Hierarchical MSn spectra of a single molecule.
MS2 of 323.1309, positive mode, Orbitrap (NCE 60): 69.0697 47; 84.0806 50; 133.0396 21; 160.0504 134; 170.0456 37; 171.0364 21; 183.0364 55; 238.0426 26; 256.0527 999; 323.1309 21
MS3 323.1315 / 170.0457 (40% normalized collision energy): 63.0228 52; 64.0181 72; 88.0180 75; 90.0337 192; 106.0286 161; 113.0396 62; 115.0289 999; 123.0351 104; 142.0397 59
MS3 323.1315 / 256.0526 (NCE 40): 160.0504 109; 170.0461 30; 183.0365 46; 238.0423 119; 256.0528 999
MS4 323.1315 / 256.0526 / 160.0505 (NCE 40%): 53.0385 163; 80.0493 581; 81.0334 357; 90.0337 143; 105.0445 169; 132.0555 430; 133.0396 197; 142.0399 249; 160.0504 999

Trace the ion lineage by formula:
C15H17F2N4O2+, minus C2H10FN gives C13H7FN3O2+, minus C5HFO gives C8H6N3O+
- So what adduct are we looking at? [M+H]+
- Top-ranked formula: C15H16F2N4O2
- SMILES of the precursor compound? O=C(c1ncn(-c2ccc(OC(F)F)cc2)n1)N1CCCCC1
